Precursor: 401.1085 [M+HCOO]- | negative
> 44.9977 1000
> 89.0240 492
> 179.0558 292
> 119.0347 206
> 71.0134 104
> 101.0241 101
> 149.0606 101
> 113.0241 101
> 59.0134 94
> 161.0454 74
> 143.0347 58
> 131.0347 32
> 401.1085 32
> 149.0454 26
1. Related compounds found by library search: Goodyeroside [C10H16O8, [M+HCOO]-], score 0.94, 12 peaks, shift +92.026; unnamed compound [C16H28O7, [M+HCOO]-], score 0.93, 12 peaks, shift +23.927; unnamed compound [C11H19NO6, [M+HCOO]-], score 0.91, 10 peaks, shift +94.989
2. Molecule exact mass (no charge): 356.1107
3. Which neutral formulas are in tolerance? C16H19F2N2O3P (+0.5 ppm), C11H21ClN4O7 (+1.2 ppm), C16H20O9 (-1.2 ppm), C19H23Cl2FO (-2.0 ppm), C12H20Cl2F2N6 (+2.4 ppm); 52 CHNOPSFCl formulas within 5 ppm
4. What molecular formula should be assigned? C16H20O9
5. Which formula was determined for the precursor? C17H21O11-
6. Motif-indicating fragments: 113.0241 = hexuronic-acid or hexose ring fragment, 59.0134 = acetate or sugar cross-ring ion
7. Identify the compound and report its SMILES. C=CC1C2=CCOC(=O)C2=COC1OC1OC(CO)C(O)C(O)C1O
8. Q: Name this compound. Gentiopicroside
9. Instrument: Orbitrap ID-X
10. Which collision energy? 20% (normalized)
